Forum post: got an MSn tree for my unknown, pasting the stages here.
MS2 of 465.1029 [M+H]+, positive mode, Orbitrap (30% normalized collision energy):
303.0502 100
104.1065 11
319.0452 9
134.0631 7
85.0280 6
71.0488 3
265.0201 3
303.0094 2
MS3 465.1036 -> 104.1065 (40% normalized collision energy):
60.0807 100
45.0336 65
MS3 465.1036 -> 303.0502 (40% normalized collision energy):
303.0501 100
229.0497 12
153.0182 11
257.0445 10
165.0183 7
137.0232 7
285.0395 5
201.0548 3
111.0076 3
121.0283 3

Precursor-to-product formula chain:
C21H21O12+ -(C6H10O5)-> C15H11O7+
MolecularFormula: C21H20O12
From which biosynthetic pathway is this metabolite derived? Shikimates and Phenylpropanoids / Flavonoids
SMILES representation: OC1C(Oc2ccc(-c3oc4cc(O)cc(O)c4c(=O)c3O)cc2O)OC(CO)C(O)C1O
Common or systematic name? Spiraeoside
Occurrence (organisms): Allium cepa, Filipendula ulmaria, Pseudognaphalium affine, Filipendula vulgaris and others
